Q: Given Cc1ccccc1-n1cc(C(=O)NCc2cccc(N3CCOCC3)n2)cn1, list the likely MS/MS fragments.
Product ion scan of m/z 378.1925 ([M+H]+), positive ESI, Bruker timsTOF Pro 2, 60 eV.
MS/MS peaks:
{"x": [91.0548, 103.0548, 116.0501, 118.0657, 130.0658, 156.0686, 157.0765, 158.0608, 159.0565, 183.0563, 184.0632, 185.0716],
 "int": [150, 89, 53, 87, 359, 81, 155, 99, 100, 45, 41, 1000],
 "ion": ["C7H7+", "", "C8H6N+", "C8H8N+", "C9H8N+", "C10H8N2+", "C10H9N2+", "C10H8NO+", "C9H7N2O+", "C11H7N2O+", "C9H6N5+", "C11H9N2O+"]}
CCS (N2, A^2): 198.1
